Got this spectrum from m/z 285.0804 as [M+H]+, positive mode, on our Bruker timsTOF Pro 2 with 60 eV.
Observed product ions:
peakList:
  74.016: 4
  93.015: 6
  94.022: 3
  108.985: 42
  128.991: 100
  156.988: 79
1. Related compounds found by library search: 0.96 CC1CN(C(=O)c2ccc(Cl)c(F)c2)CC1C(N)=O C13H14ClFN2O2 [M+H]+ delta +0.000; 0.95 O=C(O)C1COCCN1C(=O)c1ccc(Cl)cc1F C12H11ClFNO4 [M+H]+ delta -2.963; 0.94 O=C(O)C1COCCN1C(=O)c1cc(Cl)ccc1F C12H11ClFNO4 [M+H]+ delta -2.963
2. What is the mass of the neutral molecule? 284.0728
3. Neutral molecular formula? C13H14ClFN2O2
4. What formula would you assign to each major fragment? 128.991 C6H3ClF+; 93.015 C6H2F+
5. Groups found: amide; benzene ring; pyrrolidine; aryl fluoride; aryl chloride
6. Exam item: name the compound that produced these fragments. (3S,4S)-1-(4-chloro-2-fluorobenzoyl)-4-methylpyrrolidine-3-carboxamide
7. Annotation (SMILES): CC1CN(C(=O)c2ccc(Cl)cc2F)CC1C(N)=O
